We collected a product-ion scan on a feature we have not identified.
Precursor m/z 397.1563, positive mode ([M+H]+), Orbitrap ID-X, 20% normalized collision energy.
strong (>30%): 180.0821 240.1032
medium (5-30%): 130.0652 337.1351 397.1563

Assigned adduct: [M+H]+. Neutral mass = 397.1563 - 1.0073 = 396.1490 Da.
64 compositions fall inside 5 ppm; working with C22H21FN2O4 (+1.2 ppm; RDBE 13).
Identify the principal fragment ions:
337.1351 C20H18FN2O2+, loss of C2H4O2
240.1032 C12H15FNO3+, loss of C10H7NO
180.0821 C10H11FNO+, loss of C12H11NO3
130.0652 C9H8N+, loss of C13H14FNO4; indolylmethyl (quinolinium)
Substructures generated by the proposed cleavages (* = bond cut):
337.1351 *C1CC(Oc2ccccc2F)CN1C(=O)Cc1c[nH]c2ccccc12
240.1032 *N1CC(Oc2ccccc2F)CC1C(=O)OC
180.0821 *C1CC(Oc2ccccc2F)CN1*
130.0652 *Cc1c[nH]c2ccccc12
Pretty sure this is COC(=O)C1CC(Oc2ccccc2F)CN1C(=O)Cc1c[nH]c2ccccc12 - formula checks out as C22H21FN2O4.
